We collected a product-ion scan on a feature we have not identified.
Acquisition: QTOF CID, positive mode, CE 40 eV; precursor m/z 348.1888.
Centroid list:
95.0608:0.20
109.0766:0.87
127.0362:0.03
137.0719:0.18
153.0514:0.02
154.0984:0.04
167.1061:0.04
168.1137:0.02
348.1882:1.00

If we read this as [M+H]+, the neutral should be 348.1888 - 1.0073 = 347.1815 Da.
Tolerance 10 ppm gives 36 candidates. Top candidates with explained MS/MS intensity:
C14H21N9O2 -0.9 ppm, 100%
C16H24F3N3O2 -1.6 ppm, 100%
C19H23F2N3O +1.7 ppm, 100%
C13H25N5O6 +3.0 ppm, 100%
The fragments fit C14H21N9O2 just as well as C19H23F2N3O, but the true formula is C19H23F2N3O (+1.7 ppm, RDBE 9).
Formulas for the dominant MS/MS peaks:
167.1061 C8H13N3O+, loss of C11H11F2
154.0984 C7H12N3O+, loss of C12H12F2
137.0719 C7H9N2O+, loss of C12H15F2N
127.0362 C7H5F2+, loss of C12H19N3O
95.0608 C5H7N2+, loss of C14H17F2NO
Substructure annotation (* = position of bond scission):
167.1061 *CNC(=O)CCc1cncn1C
154.0984 *NC(=O)CCc1cncn1C
137.0719 *C(=O)CCc1cncn1C
95.0608 *Cc1cncn1C
Formula C19H23F2N3O - structure Cn1cncc1CCC(=O)NCC1(c2cccc(F)c2F)CCCC1.
